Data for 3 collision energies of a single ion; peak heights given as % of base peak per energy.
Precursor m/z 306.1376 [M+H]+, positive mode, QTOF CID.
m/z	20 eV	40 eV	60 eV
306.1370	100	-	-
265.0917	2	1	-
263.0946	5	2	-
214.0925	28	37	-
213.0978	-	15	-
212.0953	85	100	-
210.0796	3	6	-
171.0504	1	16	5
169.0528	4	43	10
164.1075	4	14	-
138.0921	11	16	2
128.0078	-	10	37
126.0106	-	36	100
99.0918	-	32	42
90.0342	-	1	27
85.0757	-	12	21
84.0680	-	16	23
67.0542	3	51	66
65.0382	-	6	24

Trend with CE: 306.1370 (C16H21ClN3O+) dominant early, 126.0106 (C6H5ClN+) dominant late.
Q: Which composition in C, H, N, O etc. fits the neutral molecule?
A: C16H20ClN3O
Q: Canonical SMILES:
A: c1nc(CN2CCN(C(=O)C3CC=CC3)CC2)ccc1Cl
Q: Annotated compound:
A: 1-[(5-chloropyridin-2-yl)methyl]-4-(cyclopent-3-ene-1-carbonyl)piperazine
